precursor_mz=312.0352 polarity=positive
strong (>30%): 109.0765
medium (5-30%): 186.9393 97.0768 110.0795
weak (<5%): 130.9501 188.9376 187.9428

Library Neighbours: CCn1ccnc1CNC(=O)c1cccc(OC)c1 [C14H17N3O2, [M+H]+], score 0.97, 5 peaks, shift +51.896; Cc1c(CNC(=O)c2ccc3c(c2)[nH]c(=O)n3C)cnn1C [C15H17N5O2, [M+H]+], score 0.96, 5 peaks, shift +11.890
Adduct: [M+H]+
Neutral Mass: 311.0269
Formula: C12H14BrN3O2
Fragments: 186.9393 C6H4BrO2+; 109.0765 C6H9N2+; 97.0768 C5H9N2+
Smiles: C(=O)(NCc1cnn(C)c1C)c1oc(Br)cc1C
Instrument: Bruker timsTOF Pro 2
Collision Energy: 40 eV
Ccs: 170.0
